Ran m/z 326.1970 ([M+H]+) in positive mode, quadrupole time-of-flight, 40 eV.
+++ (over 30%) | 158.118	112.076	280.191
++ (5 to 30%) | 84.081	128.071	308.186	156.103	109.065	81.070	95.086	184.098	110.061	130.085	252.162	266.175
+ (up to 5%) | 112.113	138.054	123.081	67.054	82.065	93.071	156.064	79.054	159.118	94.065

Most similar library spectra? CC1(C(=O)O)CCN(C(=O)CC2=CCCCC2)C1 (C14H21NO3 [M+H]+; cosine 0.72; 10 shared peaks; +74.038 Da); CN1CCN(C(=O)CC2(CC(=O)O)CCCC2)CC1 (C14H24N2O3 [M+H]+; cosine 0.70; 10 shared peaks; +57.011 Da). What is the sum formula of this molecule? C17H27NO5. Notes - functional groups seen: carboxylic acid, ester, amide, piperidine. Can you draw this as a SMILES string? CCOC(=O)C1CCN(C(=O)CC2(CC(=O)O)CCCC2)CC1.
